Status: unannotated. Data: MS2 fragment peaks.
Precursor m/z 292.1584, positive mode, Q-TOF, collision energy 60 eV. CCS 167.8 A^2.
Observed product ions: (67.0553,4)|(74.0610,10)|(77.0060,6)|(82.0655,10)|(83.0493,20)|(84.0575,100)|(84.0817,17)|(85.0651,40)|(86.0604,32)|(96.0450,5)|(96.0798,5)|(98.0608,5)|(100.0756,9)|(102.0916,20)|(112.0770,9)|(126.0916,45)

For [M+H]+ the neutral molecule weighs 292.1584 - 1.0073 = 291.1511.
Within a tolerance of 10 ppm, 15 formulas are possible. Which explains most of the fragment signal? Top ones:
C11H19F2N5O2 +1.5 ppm, 100%
C13H25NO4S +2.4 ppm, 100%
C11H22FN5OS -6.1 ppm, 100%
Tie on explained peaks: C13H25NO4S vs C11H19F2N5O2. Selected C13H25NO4S at +2.4 ppm, RDBE 2.
Proposed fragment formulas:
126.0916 C7H12NO+, loss of C6H14O3S
86.0604 C4H8NO+, loss of C9H18O3S
85.0651 C5H9O+, loss of C8H17NO3S
84.0575 C5H8O+, loss of C8H18NO3S
83.0493 C5H7O+, loss of C8H19NO3S
Substructure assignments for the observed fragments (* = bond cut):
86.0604 *CNC(=O)C(*)C
85.0651 *CC1CCCO1
84.0575 *CC1CCCO1
83.0493 *CC1CCCO1
Compound: 2-(2,2-dimethylpropanesulfonyl)-N-[(oxolan-2-yl)methyl]propanamide. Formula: C13H25NO4S. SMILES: CC(C(=O)NCC1CCCO1)S(=O)(=O)CC(C)(C)C.
